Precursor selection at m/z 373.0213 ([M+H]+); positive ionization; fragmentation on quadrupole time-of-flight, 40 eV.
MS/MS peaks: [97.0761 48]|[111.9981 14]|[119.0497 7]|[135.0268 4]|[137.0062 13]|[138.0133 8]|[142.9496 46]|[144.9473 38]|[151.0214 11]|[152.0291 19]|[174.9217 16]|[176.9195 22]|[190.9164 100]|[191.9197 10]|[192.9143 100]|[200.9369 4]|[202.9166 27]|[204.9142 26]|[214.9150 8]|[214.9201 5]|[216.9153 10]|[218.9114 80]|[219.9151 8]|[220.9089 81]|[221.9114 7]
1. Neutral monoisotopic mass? 372.0143
2. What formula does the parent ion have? C14H18BrN2O3S+
3. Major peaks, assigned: 218.9114 C6H4BrO2S+, 202.9166 C6H4BrOS+, 190.9164 C5H4BrOS+, 142.9496 C5H4Br+, 97.0761 C5H9N2+
4. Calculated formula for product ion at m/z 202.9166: C6H4BrOS+
5. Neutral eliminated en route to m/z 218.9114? C8H14N2O
6. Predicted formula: C14H17BrN2O3S
7. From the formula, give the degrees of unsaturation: 7
8. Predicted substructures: benzene ring, pyrazole, aryl bromide
9. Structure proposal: c1(C)cc(C)nn1S(=O)(=O)c1cc(Br)ccc1OCCC
10. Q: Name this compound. 1-(5-bromo-2-propoxybenzenesulfonyl)-3,5-dimethyl-1H-pyrazole
